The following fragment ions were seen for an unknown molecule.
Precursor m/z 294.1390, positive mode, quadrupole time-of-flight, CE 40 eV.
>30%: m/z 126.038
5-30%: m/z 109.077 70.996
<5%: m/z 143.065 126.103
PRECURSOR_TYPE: [M+H]+
Monoisotopic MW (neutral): 293.1310
Base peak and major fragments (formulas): 126.038 C6H8NS+, 109.077 C6H9N2+
Precursor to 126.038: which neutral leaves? C7H12N4O
Molecular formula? C13H19N5OS
Which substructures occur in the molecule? urea, pyrazole, thiazole
Identify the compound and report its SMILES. c1(CCNC(=O)NCc2csc(CC)n2)cnn(C)c1
